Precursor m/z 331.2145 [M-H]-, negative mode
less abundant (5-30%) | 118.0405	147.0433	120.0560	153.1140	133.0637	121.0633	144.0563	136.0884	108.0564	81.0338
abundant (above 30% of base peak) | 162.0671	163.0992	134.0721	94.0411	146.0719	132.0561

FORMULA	C18H28N4O2
SMILES	C1CC(C)(C)CCC1=CC(=O)NCC1CC(c2nnc[nH]2)CC1O
INSTRUMENT	Bruker timsTOF Pro 2
COLLISION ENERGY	60 eV
CCS	186.4
